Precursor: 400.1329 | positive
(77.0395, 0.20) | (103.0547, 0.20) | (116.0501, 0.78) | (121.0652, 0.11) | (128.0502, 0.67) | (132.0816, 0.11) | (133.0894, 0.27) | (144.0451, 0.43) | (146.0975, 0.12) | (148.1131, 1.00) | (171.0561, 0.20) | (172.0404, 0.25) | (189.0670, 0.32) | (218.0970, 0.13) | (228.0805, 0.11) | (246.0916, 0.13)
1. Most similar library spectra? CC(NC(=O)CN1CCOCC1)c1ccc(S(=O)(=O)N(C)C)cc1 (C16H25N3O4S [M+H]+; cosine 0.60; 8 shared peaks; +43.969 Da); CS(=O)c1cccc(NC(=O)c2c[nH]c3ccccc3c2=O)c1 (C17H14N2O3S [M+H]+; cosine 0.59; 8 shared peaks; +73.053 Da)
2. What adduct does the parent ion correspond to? [M+H]+
3. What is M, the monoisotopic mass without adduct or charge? 399.1253
4. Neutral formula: C20H21N3O4S
5. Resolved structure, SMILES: CC(NC(=O)c1cc(O)nc2ccccc12)c1ccc(S(=O)(=O)N(C)C)cc1
6. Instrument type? Bruker timsTOF Pro 2
7. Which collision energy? 60 eV
8. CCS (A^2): 186.5
